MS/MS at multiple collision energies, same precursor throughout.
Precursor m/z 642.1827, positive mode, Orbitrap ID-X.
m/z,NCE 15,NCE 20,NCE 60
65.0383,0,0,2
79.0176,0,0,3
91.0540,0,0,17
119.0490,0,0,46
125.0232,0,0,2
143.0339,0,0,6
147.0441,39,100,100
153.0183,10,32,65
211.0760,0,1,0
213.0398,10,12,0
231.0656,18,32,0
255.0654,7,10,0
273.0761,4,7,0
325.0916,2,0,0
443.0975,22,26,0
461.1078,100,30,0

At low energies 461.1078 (C22H21O11+) dominates the spectrum; 147.0441 (C9H7O2+) does so at high energies.
In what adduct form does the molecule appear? [M+NH4]+
What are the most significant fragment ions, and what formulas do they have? 461.1078 C22H21O11+, 443.0975 C22H19O10+, 255.0654 C15H11O4+, 231.0656 C13H11O4+, 213.0398 C9H9O6+, 153.0183 C7H5O4+, 147.0441 C9H7O2+, 119.0490 C8H7O+
Which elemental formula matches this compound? C31H28O14
Write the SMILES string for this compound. O=C(C=Cc1ccc(O)cc1)OCC1OC(OC(=O)c2cc(O)c(O)c(O)c2)C(OC(=O)C=Cc2ccc(O)cc2)C(O)C1O
